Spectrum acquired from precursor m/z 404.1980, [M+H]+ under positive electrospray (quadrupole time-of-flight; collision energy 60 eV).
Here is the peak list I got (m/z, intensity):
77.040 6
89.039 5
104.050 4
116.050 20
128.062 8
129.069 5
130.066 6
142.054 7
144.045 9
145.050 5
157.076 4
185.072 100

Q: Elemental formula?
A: C24H25N3O3
Q: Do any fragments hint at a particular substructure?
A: 77.040 = phenyl
Q: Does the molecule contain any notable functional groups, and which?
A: ester; amide; methoxy; benzene ring; piperidine; pyrazole
Q: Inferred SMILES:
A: COC(=O)C1(c2ccccc2)CCN(C(=O)c2cn(-c3ccccc3)nc2C)CC1
